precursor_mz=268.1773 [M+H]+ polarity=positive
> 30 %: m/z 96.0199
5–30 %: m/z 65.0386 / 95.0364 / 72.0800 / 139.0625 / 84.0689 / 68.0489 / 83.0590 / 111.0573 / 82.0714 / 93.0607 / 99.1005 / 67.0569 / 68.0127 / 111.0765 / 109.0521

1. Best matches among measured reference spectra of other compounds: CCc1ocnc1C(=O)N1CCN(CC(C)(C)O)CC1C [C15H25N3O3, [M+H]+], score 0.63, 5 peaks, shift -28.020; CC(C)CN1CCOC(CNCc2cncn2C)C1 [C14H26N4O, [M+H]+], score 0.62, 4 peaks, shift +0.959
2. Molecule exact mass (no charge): 267.1695
3. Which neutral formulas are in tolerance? C12H21N5O2 (+1.9 ppm), C10H26N3O3P (-4.3 ppm), C11H26ClN3O2 (-5.0 ppm), C7H22ClN9 (+5.1 ppm), C11H25NO6 (+6.9 ppm); 6 CHNOPSFCl formulas within 10 ppm
4. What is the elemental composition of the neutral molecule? C12H21N5O2
5. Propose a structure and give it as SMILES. CN(C)CCN(CC1CCCO1)C(=O)c1c[nH]nn1
6. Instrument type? Bruker timsTOF Pro 2
7. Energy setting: 60 eV
8. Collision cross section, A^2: 160.6
